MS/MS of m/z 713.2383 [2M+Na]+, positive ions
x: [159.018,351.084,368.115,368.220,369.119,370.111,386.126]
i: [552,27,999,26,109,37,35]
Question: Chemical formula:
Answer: C18H20ClN3O2
Question: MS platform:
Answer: Bruker timsTOF Pro 2
Question: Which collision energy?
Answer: 20/40/60 eV combined
Question: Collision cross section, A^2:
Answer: 238.5
